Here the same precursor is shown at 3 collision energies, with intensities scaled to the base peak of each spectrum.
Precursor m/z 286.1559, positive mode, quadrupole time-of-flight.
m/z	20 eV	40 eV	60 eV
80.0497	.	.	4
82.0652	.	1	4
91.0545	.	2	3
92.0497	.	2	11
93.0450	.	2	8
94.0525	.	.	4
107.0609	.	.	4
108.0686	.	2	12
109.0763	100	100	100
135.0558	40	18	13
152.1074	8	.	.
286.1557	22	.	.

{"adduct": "[M+H]+", "fragments": "135.0558 C7H7N2O+, 109.0763 C6H9N2+, 108.0686 C6H8N2+, 92.0497 C6H6N+", "formula": "C16H19N3O2", "smiles": "Cc1cnccc1NC(=O)NC(CO)Cc1ccccc1"}
